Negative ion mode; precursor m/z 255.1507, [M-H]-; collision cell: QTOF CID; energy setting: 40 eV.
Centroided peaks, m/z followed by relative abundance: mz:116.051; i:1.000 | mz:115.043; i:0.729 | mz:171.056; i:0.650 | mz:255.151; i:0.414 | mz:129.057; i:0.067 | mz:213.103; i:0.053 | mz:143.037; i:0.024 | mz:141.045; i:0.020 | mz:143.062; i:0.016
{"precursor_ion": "C16H19N2O-", "formula": "C16H20N2O", "groups": "amide, benzene ring, indole", "smiles": "CC(C)(CNC(=O)c1cccc2[nH]ccc12)C1CC1"}
